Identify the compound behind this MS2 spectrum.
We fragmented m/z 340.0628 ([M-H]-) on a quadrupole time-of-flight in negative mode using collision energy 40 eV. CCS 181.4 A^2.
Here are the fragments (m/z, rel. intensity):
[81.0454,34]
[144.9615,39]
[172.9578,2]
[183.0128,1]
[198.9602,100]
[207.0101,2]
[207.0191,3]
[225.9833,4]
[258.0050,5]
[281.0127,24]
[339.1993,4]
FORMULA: C15H17Cl2N3O2
SMILES: COCCC(NC(=O)c1ccnn1C)c1ccc(Cl)c(Cl)c1
